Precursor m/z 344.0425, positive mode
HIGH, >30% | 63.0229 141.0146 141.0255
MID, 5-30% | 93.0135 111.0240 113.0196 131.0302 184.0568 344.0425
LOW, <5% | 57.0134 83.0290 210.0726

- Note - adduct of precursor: [M+H]+
- What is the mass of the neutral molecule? 343.0358
- Which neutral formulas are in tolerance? C14H12ClF2N3OS (-1.6 ppm), C8H12Cl2FN7O3 (-3.1 ppm), C10H15Cl2F4NO3 (-3.8 ppm), C11H12F3NO6S (+4.3 ppm); 52 CHNOPSFCl formulas within 5 ppm
- State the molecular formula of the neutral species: C14H12ClF2N3OS
- Exercise: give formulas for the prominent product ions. 184.0568 C9H8F2NO+; 141.0146 C7H3F2O+; 93.0135 C6H2F+
- Any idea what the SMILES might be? O=C(c1c(F)cccc1F)N1CCN(c2ncc(Cl)s2)CC1
- Instrument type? Orbitrap ID-X, MSn scans merged into one pseudo-MS2
- Collision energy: merged NCE 20/30/40/60
